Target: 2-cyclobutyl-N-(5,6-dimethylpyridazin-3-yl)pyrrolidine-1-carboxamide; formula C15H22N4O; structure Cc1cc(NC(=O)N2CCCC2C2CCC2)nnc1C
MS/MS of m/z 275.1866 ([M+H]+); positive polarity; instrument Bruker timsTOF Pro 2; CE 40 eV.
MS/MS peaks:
picco 67.0543: 29 [C5H7+], picco 79.0542: 11 [C6H7+], picco 81.0700: 15 [C6H9+], picco 86.0601: 6 [C4H8NO+], picco 96.0810: 10 [C6H10N+], picco 107.0609: 7 [C6H7N2+], picco 107.0860: 5 [C8H11+], picco 109.0888: 5 [C7H11N+], picco 109.1018: 23 [C8H13+], picco 110.0991: 8, picco 124.0874: 23 [C6H10N3+], picco 124.1125: 14 [C8H14N+], picco 126.1283: 5 [C8H16N+], picco 134.0969: 11 [C9H12N+], picco 150.0669: 100 [C7H8N3O+], picco 152.1074: 13 [C9H14NO+]
